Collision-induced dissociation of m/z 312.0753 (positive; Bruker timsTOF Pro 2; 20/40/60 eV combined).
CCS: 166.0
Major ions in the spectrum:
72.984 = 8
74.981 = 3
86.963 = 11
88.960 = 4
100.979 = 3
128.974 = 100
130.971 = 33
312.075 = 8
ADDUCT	[M+H]+
NEUTRAL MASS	311.0673
PRECURSOR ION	C13H15ClN3O4+
FRAGMENTS	128.974 C5H2ClO2+; 72.984 C3H2Cl+
FORMULA	C13H14ClN3O4
RDBE	8
GROUPS	amide; imide; urea; piperazine; furan; aryl chloride
SMILES	C12CN(C(=O)c3ccoc3Cl)CCN1C(=O)N(CC)C2=O
